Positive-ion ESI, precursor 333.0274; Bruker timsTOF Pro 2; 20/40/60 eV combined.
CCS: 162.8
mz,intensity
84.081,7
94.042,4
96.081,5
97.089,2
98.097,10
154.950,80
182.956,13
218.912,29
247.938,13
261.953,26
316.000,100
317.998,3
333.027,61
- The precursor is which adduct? [M+H]+
- What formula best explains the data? C12H17BrN2O2S
- Resolved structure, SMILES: NCC1CCCCN1S(=O)(=O)c1ccccc1Br
